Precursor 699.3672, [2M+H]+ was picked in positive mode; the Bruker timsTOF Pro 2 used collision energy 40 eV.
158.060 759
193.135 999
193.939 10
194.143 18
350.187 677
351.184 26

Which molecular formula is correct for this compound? C21H23N3O2. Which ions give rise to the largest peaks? 350.187 C21H24N3O2+, 193.135 C11H17N2O+, 158.060 C10H8NO+. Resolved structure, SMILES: COc1ccccc1N1CCN(C(=O)c2c(C)[nH]c3ccccc23)CC1.
